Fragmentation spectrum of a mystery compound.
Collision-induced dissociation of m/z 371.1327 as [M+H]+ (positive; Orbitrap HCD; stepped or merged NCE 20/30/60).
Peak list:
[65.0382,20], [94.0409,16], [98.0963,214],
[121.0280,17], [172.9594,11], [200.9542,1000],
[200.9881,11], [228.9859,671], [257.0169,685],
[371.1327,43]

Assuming [M+H]+, subtracting the adduct gives 371.1327 - 1.0073 = 370.1254 Da for the neutral.
The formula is C17H27BrN2O2 (-0.5 ppm, RDBE 5).
So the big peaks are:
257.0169 C11H14BrO2+, loss of C6H14N2
228.9859 C9H10BrO2+, loss of C8H18N2
98.0963 C6H12N+, loss of C11H16BrNO2
Observed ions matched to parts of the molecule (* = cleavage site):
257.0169 *Cc1cc(Br)c(OCC)c(OCC)c1
98.0963 *CC1CCNCC1
Best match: N-(3-bromo-4,5-diethoxybenzyl)-N-(4-piperidinylmethyl)amine (C17H27BrN2O2), SMILES CCOc1cc(CNCC2CCNCC2)cc(Br)c1OCC
